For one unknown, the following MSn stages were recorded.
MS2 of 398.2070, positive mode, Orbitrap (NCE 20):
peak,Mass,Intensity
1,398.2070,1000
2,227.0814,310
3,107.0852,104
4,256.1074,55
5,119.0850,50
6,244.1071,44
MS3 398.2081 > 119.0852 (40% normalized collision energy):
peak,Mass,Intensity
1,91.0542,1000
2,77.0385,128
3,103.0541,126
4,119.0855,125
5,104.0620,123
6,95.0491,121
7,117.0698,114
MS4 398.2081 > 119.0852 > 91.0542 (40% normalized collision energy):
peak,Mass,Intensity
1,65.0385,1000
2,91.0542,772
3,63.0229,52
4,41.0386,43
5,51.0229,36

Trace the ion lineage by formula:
C22H28N3O4+ -(C13H17N3O4)-> C9H11+ -(C2H4)-> C7H7+
ADDUCT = [M+H]+
FORMULA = C22H27N3O4
SMILES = O1CC2(CNC(=O)Nc3ccc(Oc4ccncc4)cc3C)CCC1(CO)CC2
